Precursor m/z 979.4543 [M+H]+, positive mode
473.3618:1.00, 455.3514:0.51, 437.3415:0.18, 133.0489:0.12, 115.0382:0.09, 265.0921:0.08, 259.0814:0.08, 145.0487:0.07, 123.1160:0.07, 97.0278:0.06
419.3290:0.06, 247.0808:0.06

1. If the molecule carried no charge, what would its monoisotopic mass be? 978.4494
2. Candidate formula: C46H74O20S
3. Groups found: alcohol, sulfate ester, glycoside, steroid-type tetracycle
4. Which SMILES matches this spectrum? CC(C)=CC1COC23CC4(CO2)C(CCC2C5(C)CCC(OC6OCC(O)C(OC7OC(COS(=O)(=O)O)C(O)C(O)C7O)C6OC6OC(CO)C(O)C6O)C(C)(C)C5CCC24C)C3C1(C)O
5. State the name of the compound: Bacopaside I
6. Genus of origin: Bacopa
7. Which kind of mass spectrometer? Orbitrap ID-X
8. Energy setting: 20% (normalized)
